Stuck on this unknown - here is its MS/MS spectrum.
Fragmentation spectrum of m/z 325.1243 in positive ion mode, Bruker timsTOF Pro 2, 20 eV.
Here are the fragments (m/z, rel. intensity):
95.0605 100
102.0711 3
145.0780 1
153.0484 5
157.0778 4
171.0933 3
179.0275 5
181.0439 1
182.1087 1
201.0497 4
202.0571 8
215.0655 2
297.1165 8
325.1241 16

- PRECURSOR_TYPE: [M+H]+
- Can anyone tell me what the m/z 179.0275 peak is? C8H7N2OS+
- What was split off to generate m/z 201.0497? C5H8N4
- Predicted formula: C13H17FN6OS
- SMILES: Cn1nccc1CN1CC(F)CC1CNC(=O)c1cnns1
